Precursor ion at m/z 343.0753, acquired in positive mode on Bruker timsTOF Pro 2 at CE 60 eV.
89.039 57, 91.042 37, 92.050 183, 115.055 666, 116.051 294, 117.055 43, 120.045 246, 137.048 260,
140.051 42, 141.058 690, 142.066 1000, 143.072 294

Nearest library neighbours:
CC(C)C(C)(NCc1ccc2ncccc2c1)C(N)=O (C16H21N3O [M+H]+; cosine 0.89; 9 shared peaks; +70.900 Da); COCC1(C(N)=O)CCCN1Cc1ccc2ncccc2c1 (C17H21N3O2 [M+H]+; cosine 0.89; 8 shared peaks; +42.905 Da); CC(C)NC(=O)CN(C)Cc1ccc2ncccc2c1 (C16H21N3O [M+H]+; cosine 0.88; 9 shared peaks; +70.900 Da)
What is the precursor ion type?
[M+H]+
Which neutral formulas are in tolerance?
C17H14N2O4S (+1.7 ppm), C9H18F4N2O3S2 (-4.3 ppm), C10H17ClFN4O4P (+5.9 ppm); 107 CHNOPSFCl formulas within 10 ppm
Q: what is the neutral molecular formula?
C17H14N2O4S
Assigned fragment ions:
142.066 C10H8N+, 137.048 C7H7NO2+, 120.045 C7H6NO+
Calculate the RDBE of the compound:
12
What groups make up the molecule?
carboxylic acid; aniline nitrogen; sulfonamide; benzene ring; pyridine
Structure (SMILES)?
c1cnc2c(S(=O)(=O)Nc3cccc(C(=O)O)c3)cc(C)cc2c1
